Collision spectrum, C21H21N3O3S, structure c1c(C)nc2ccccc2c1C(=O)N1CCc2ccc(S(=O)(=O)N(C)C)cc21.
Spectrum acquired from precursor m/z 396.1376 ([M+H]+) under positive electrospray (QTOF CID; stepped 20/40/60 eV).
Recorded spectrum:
115.0547 ... 0.050, 142.0657 ... 0.429, 143.0735 ... 0.489, 170.0606 ... 0.311, 259.1177 ... 0.072, 260.1170 ... 0.038, 261.1031 ... 0.124, 285.1020 ... 0.025, 286.1085 ... 0.031, 287.1181 ... 0.170, 288.1255 ... 0.164, 396.1388 ... 1.000
Ion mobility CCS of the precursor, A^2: 186.9
